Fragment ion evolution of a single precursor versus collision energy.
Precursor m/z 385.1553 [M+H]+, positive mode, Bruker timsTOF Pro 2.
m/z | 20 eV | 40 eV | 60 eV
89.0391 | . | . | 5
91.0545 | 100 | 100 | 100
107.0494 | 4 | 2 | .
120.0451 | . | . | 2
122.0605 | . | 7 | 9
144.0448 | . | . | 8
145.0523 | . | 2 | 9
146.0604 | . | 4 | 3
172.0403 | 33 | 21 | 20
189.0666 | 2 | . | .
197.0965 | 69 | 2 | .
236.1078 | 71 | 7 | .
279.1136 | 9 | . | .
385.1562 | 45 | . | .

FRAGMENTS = 197.0965 C14H13O+, 172.0403 C10H6NO2+, 91.0545 C7H7+
FORMULA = C24H20N2O3
SMILES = O=C(NCc1ccc(OCc2ccccc2)cc1)c1c[nH]c(=O)c2ccccc12
NAME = N-{[4-(benzyloxy)phenyl]methyl}-1-oxo-1,2-dihydroisoquinoline-4-carboxamide
